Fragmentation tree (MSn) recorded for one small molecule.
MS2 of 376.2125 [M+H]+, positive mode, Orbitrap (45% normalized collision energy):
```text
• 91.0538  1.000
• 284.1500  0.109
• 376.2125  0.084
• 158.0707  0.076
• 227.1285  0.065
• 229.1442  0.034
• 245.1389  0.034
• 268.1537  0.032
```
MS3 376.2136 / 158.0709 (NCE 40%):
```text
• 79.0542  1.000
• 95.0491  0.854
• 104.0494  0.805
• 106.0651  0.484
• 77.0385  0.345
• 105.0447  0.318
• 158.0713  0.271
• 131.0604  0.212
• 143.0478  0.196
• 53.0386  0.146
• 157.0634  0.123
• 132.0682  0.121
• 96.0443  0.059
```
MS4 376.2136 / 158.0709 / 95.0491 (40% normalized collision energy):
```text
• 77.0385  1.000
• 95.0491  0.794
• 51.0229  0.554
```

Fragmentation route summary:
C22H26N5O+, minus C13H18N2O gives C9H8N3+
1. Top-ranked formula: C22H25N5O
2. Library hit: N-BENZYL-N,5,7-TRIMETHYL-4-(PYRROLIDIN-1-YL)PYRIDO[2,3-D]PYRIMIDINE-2-CARBOXAMIDE
3. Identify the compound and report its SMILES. Cc1cc(C)c2c(N3CCCC3)nc(C(=O)N(C)Cc3ccccc3)nc2n1
